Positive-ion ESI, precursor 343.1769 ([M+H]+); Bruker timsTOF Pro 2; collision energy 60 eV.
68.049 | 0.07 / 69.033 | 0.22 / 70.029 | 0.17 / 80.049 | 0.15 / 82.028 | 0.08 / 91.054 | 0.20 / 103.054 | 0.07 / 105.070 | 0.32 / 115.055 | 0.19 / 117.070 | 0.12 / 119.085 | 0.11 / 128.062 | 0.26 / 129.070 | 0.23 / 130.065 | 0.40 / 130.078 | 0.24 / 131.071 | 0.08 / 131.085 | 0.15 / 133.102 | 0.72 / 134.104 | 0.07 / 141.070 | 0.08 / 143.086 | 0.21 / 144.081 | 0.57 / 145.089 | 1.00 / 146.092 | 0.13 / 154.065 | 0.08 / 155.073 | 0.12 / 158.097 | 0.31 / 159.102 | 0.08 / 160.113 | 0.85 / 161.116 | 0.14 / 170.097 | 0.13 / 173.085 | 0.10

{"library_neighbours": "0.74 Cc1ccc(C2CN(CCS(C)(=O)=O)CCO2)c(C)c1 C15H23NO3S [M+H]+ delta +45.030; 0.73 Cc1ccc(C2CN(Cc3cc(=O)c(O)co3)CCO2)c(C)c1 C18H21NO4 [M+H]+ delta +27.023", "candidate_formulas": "C18H22N4O3 (+1.3 ppm), C14H26F3N2O2P (+3.6 ppm), C15H28F2O4S (+5.8 ppm); 49 CHNOPSFCl formulas within 10 ppm", "formula": "C18H22N4O3", "smiles": "Cc1cc(C)c2c(c1)CN(C(=O)c1cn(C3COCC3O)nn1)CC2"}
